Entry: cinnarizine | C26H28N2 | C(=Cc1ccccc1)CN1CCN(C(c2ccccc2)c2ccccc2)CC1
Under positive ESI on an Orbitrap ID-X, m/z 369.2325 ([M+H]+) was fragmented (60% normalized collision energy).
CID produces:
167.085:100 165.070:33 152.062:33 166.077:12 117.069:2
